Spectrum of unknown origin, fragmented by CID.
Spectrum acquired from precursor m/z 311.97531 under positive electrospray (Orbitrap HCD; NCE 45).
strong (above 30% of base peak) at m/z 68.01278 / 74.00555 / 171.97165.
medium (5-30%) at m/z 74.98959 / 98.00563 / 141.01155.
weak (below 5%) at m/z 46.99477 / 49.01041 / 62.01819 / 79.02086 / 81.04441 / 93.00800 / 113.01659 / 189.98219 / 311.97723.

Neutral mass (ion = [M+H]+): 311.97531 - 1.0073 = 310.9680 Da.
Candidates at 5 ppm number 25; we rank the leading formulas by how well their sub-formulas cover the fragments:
C11H7ClN3O2PS -1.5 ppm, 100%
C12H7Cl2N3OS -2.1 ppm, 100%
C6H8ClF2NO7S +0.7 ppm, 98%
C9H7ClFNO6S +4.4 ppm, 98%
C8H7FNO7PS +5.0 ppm, 98%
Tie-break: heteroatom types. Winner C12H7Cl2N3OS (-2.1 ppm, RDBE 10); runner-up C11H7ClN3O2PS needs more element kinds.
Working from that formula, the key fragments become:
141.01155 C5H5N2OS+, loss of C7H3Cl2N
113.01659 C4H5N2S+, loss of C8H3Cl2NO
Fragment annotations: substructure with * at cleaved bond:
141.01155 *c1nc(SC)c(*)c(=O)[nH]1
It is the C12H7Cl2N3OS compound drawn as CSc1nc(-c2ccc(Cl)cc2Cl)[nH]c(=O)c1C#N.
